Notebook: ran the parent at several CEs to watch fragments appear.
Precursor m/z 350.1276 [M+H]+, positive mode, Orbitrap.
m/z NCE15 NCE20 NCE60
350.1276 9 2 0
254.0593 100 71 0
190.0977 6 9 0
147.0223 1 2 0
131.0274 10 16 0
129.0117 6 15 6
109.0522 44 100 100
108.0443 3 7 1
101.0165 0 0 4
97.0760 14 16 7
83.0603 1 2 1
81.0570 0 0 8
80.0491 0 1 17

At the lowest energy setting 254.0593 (C10H12N3O3S+) is the base peak; at the highest, 109.0522 (C6H7NO+) is.
{"fragments": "254.0593 C10H12N3O3S+, 129.0117 C4H5N2OS+, 109.0522 C6H7NO+, 97.0760 C5H9N2+, 80.0491 C5H6N+", "formula": "C15H19N5O3S", "smiles": "Cc1cc(C)n(C(CNS(=O)(=O)c2cn(C)cn2)c2ccco2)n1"}
